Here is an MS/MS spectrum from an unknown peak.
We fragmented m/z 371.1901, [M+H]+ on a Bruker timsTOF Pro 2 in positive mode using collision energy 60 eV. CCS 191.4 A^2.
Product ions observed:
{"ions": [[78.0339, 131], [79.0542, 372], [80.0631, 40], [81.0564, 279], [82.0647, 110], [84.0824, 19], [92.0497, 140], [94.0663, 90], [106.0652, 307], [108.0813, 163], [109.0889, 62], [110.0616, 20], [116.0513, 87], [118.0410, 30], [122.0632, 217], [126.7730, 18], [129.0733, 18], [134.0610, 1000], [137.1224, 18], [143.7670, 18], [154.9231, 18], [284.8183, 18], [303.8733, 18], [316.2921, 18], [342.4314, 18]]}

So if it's [M+H]+, the molecule itself is 371.1901 - 1.0073 = 370.1828 Da.
Of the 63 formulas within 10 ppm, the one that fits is C20H26N4OS (+0.2 ppm, RDBE 10).
Taking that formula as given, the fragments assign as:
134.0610 C8H8NO+, loss of C12H19N3S
108.0813 C7H10N+, loss of C13H17N3OS
106.0652 C7H8N+, loss of C13H19N3OS
92.0497 C6H6N+, loss of C14H21N3OS
82.0647 C5H8N+, loss of C15H19N3OS
81.0564 C5H7N+, loss of C15H20N3OS
79.0542 C6H7+, loss of C14H20N4OS
Structure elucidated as CN(Cc1nccs1)C1CC12CCN(Cc1cccc(C(N)=O)c1)CC2; its formula is C20H26N4OS.
